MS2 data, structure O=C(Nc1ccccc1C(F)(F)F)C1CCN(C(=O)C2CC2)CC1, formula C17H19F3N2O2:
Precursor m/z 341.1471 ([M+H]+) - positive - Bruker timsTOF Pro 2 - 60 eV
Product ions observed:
intense [30-100%]: 84.0808 [C5H10N+]; 94.0649 [C6H8N+]; 112.0756 [C6H10NO+]
moderate [5-30%]: 69.0334 [C4H5O+]
